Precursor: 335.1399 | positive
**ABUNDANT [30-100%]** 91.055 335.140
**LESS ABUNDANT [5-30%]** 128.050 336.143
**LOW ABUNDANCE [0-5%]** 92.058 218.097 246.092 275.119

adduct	[M+H]+
formula	C20H18N2O3
precursor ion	C20H19N2O3+
smiles	COC(=O)CN(Cc1ccccc1)C(=O)c1nccc2ccccc12
instrument	Bruker timsTOF Pro 2
collision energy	stepped 20/40/60 eV
ccs	174.4
